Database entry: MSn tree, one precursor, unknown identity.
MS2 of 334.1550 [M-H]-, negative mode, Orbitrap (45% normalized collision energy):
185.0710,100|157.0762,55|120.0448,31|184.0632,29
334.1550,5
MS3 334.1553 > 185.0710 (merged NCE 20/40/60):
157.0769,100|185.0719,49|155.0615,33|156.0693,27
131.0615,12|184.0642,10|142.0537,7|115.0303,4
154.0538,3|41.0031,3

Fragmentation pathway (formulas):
C20H20N3O2- -(C9H11NO)-> C11H9N2O-
Q: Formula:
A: C20H21N3O2
Q: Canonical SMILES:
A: CCOc1ccc(N2CC(c3nc4ccc(C)cc4[nH]3)CC2=O)cc1
